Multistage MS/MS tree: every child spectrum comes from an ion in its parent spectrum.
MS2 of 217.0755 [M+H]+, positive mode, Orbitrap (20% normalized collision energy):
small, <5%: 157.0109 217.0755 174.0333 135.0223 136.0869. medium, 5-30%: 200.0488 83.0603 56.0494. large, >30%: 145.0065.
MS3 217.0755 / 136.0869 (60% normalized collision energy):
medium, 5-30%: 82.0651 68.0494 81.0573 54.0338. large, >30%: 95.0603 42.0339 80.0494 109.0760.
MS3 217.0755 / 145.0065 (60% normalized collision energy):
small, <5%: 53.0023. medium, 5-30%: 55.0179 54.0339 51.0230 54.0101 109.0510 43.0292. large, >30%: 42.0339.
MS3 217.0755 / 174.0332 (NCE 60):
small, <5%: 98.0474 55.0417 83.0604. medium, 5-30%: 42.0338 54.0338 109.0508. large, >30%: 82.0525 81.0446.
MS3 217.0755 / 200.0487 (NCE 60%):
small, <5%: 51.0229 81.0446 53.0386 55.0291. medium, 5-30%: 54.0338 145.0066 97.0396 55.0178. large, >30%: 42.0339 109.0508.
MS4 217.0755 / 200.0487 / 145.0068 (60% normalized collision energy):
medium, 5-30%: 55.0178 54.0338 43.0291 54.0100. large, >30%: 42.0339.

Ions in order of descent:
C7H13N4O2S+, minus C3H8N2 gives C4H5N2O2S+
C7H13N4O2S+, minus C2H5N gives C5H8N3O2S+
C7H13N4O2S+, minus H3N gives C7H10N3O2S+, minus C3H5N gives C4H5N2O2S+
formula	C7H12N4O2S
name	1-[(1-methyl-1H-pyrazol-4-yl)sulfonyl]azetidin-3-amine
smiles	Cn1cc(S(=O)(=O)N2CC(N)C2)cn1
